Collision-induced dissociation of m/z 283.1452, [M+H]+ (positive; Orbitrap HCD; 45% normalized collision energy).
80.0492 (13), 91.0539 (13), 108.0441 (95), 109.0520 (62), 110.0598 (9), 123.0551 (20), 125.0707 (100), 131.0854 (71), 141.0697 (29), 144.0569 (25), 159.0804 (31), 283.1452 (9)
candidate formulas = C15H23O3P (-2.0 ppm), C16H23ClO2 (-2.6 ppm), C17H18N2O2 (+3.9 ppm); 11 CHNOPSFCl formulas within 5 ppm
formula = C17H18N2O2
smiles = CC1(c2ccccc2)CC1C(=O)NCc1cncc(O)c1
